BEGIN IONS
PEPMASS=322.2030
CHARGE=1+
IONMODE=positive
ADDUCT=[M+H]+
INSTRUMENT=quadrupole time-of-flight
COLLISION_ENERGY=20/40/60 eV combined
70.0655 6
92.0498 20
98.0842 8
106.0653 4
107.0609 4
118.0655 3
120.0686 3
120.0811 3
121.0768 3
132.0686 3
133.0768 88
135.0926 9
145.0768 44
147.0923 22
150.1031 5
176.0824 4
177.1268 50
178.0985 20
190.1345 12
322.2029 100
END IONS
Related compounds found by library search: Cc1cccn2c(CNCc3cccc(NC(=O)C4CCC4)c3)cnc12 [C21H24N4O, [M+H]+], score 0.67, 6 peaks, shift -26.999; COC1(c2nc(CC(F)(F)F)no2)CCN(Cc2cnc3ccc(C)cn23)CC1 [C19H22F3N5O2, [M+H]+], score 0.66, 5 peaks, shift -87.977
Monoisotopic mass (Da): 321.1953
Suggest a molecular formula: C19H23N5
Structure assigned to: 1-({7-methylimidazo[1,2-a]pyridin-3-yl}methyl)-4-[(pyridin-4-yl)methyl]piperazine
Assigned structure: Cc1ccn2c(CN3CCN(Cc4ccncc4)CC3)cnc2c1
